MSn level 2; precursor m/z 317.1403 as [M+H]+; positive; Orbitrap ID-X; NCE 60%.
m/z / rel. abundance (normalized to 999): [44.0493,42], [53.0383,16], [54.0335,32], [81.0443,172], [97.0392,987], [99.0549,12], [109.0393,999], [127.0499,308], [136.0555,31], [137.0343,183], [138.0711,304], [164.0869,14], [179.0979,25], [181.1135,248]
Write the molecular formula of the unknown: C16H17FN4O2. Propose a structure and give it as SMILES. O=C(Cn1ncccc1=O)N1CCN(c2ccc(F)cc2)CC1.
